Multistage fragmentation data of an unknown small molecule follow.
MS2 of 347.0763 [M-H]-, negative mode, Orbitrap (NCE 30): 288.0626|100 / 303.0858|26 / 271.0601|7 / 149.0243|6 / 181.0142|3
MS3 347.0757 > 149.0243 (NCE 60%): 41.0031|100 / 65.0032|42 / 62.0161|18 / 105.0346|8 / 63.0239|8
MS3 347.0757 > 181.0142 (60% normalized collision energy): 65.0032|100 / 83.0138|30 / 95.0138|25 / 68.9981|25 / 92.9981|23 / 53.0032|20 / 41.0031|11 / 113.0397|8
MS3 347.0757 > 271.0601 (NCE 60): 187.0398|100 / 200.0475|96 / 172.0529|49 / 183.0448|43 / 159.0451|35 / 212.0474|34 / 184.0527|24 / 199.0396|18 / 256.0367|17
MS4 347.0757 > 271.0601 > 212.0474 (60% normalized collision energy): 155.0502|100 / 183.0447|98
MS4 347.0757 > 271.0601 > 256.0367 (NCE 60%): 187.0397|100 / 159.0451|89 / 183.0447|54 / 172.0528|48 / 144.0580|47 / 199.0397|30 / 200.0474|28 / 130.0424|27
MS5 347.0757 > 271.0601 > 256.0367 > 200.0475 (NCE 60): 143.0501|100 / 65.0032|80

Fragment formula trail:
C17H15O8- -(C9H10O5)-> C8H5O3-
C17H15O8- -(C9H10O3)-> C8H5O5-
C17H15O8- -(C2H4O3)-> C15H11O5- -(C2H3O2)-> C13H8O3-
C17H15O8- -(C2H4O3)-> C15H11O5- -(CH3)-> C14H8O5- -(C2O2)-> C12H8O3-
{"formula": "C17H16O8", "class": "Benzenoids > Benzene and substituted derivatives > Diphenylethers", "smiles": "COC(=O)c1cc(OC)cc(O)c1Oc1cc(C)cc(O)c1C(=O)O"}
